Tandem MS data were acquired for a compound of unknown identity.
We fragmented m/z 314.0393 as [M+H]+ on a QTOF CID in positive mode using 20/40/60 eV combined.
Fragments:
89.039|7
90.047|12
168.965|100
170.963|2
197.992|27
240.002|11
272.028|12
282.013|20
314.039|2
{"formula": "C13H16BrNO3", "smiles": "COC(=O)CCN(Cc1cccc(Br)c1)C(C)=O", "name": "methyl 3-{N-[(3-bromophenyl)methyl]acetamido}propanoate"}
